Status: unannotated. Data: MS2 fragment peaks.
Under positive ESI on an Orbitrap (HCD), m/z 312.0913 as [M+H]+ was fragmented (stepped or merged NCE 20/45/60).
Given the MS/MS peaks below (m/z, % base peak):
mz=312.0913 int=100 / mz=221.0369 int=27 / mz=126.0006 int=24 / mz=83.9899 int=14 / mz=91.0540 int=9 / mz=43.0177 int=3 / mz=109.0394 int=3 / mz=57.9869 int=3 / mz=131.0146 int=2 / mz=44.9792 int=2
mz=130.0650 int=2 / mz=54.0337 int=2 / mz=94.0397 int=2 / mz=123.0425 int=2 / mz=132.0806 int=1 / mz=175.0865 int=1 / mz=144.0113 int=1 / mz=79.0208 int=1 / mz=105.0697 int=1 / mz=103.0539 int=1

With [M+H]+ as the ion type, we get M = 312.0913 - 1.0073 = 311.0840.
Neutral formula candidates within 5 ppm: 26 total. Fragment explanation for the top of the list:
C15H13N5OS -0.2 ppm, 99%
C11H18FNO6S +0.4 ppm, 86%
C7H15ClFN9S -1.1 ppm, 90%
C12H14FN5O2S -3.9 ppm, 100%
C14H17NO5S +4.1 ppm, 63%
Coverage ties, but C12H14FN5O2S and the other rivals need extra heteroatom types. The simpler C15H13N5OS is right (-0.2 ppm; RDBE 12).
The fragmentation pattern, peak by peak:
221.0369 C8H7N5OS+, loss of C7H7
91.0540 C7H7+, loss of C8H7N5OS; benzyl/tropylium
Structural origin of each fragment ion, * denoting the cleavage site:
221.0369 *Cc1nnc2sc(-c3cc(C)on3)nn12
91.0540 *Cc1ccccc1
Conclusion: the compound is c1cccc(CCc2nnc3sc(-c4cc(C)on4)nn23)c1, formula C15H13N5OS.
